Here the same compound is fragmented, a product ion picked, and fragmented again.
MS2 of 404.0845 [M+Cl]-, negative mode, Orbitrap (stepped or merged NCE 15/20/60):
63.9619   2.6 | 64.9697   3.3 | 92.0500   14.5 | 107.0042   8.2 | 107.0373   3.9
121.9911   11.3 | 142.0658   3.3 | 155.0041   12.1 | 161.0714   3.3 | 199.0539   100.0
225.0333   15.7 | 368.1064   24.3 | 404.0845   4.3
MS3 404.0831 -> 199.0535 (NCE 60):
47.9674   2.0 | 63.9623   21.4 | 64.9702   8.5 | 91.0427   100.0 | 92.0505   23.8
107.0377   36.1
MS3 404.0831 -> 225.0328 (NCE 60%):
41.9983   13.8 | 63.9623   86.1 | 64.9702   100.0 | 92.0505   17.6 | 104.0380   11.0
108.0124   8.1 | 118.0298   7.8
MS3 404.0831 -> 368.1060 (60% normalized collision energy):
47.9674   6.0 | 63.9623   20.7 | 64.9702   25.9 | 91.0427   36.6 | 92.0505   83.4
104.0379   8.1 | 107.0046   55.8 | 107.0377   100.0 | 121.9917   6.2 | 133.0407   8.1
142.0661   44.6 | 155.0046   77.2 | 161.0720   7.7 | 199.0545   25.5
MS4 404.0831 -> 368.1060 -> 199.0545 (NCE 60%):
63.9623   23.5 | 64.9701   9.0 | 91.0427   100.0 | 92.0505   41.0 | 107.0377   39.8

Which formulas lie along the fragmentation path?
C19H19ClN3O3S- -(ClH)-> C19H18N3O3S- -(C11H7NO)-> C8H11N2O2S-
Q: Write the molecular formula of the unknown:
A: C19H19N3O3S
Q: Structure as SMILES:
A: c1cc(S(=O)(=O)NCC)ccc1NC(=O)Nc1cccc2ccccc12
